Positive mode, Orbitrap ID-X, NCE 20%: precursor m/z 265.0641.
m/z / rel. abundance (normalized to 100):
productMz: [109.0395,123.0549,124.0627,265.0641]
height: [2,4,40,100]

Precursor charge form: [M+H]+
Give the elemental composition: C12H12N2O3S
Output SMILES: COc1ccc(NS(=O)(=O)c2ccccc2)cn1
